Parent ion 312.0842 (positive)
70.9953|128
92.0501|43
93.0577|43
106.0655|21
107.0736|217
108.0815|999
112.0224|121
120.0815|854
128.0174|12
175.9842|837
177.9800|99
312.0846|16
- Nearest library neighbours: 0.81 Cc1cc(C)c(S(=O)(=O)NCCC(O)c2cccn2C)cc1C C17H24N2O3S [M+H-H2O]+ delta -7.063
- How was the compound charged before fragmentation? [M+H]+
- Neutral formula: C13H17N3O2S2
- Anyone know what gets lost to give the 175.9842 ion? C8H12N2
- Connectivity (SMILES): O=S(=O)(NCCc1ccncc1C)c1sc(C)nc1C
- Compound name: 2,4-dimethyl-N-[2-(3-methylpyridin-4-yl)ethyl]-1,3-thiazole-5-sulfonamide
- Instrument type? Bruker timsTOF Pro 2
- Collision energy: 40 eV
- Collision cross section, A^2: 170.7
